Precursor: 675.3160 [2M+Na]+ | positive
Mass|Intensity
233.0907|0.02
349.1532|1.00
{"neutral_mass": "326.1630", "formula": "C19H22N2O3", "smiles": "n1c(C(=O)N(C)C2CCc3ccccc32)coc1C1CCOCC1", "instrument": "Bruker timsTOF Pro 2", "collision_energy": "60 eV", "ccs": "263.4"}
